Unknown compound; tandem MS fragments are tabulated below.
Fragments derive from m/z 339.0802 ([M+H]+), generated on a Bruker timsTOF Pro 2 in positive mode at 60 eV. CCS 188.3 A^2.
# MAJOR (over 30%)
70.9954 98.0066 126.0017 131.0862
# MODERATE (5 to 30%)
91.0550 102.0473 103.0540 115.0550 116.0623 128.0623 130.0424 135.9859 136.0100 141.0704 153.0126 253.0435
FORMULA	C18H14N2O3S
SMILES	c1(CCC)cc(=O)oc2cc(Oc3ncnc4ccsc34)ccc12
